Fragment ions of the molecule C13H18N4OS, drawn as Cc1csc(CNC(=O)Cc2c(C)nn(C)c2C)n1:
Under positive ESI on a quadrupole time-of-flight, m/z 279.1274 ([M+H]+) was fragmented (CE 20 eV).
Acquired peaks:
m/z 112.0224 <21> C5H6NS+, 123.0924 <100> C7H11N2+, 129.0487 <25> C5H9N2S+, 151.0872 <26> C8H11N2O+, 261.1179 <4> C13H17N4S+, 279.1279 <94> C13H19N4OS+
CCS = 168.6
